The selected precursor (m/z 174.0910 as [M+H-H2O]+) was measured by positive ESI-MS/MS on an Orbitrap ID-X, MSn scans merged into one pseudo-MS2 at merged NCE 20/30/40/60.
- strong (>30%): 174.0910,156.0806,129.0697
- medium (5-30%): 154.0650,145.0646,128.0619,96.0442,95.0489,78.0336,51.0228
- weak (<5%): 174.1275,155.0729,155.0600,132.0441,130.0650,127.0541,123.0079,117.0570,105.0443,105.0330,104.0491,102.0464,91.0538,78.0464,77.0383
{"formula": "C11H13NO2", "smiles": "O=C(O)c1ccccc1N1CCCC1"}
